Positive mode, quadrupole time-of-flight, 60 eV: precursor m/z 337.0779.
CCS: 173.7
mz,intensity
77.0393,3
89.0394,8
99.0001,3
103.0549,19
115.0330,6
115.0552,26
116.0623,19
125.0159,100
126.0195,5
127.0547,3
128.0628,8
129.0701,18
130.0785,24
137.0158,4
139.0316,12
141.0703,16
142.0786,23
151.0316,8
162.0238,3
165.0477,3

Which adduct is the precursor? [M+H]+. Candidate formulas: C16H17ClN2O2S (+2.1 ppm), C13H15ClF6O (-2.8 ppm), C12H7F3N8O (+3.4 ppm), C22H12N2S (-4.5 ppm), C12H17ClN2O7 (-5.4 ppm); 110 CHNOPSFCl formulas within 10 ppm. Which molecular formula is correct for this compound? C16H17ClN2O2S. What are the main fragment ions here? 142.0786 C11H10+; 141.0703 C11H9+; 130.0785 C10H10+; 129.0701 C10H9+; 125.0159 C7H6Cl+; 116.0623 C9H8+; 115.0552 C9H7+; 103.0549 C8H7+. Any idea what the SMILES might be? Cc1cnc(NC(=O)C2(c3ccccc3Cl)CCOCC2)s1.
